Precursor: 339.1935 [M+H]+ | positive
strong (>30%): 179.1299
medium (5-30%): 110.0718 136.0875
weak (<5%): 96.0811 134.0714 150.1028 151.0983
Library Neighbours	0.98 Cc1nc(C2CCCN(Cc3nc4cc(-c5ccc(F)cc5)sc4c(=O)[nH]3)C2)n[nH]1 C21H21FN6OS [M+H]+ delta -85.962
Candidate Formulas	C18H22N6O (+2.1 ppm), C14H30N2O5S (-3.9 ppm), C12H24F2N6O3 (-4.6 ppm), C23H24F2 (+4.8 ppm), C15H32ClN2O2P (-8.2 ppm); 35 CHNOPSFCl formulas within 10 ppm
Formula	C18H22N6O
Precursor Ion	C18H23N6O+
Fragments	179.1299 C9H15N4+; 136.0875 C7H10N3+; 110.0718 C5H8N3+; 96.0811 C6H10N+
Groups	tertiary amine; benzene ring; piperidine
Smiles	Cc1nc(C2CCCN(CCc3nc(-c4ccccc4)no3)C2)n[nH]1
Instrument	Bruker timsTOF Pro 2
Collision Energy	40 eV
Ccs	176.2
